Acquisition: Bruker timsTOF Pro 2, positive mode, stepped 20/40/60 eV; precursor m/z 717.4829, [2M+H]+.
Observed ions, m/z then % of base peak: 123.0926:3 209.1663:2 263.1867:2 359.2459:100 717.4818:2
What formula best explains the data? C20H30N4O2. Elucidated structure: Cc1n[nH]c(C)c1C(C)C(=O)N1CC2CCC(C1)N2C(=O)C1(C)CCC1.
